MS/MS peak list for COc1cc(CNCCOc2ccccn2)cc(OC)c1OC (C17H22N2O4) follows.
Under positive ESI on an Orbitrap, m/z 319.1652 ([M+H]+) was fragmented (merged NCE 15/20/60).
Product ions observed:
strong (>30%): 181.0857 [C10H13O3+]
medium (5-30%): 137.0594 [C8H9O2+] 148.0516 [C9H8O2+]
weak (<5%): 91.0538 [C7H7+] 136.0516 [C8H8O2+] 138.0673 [C8H10O2+] 151.0388 [C8H7O3+]
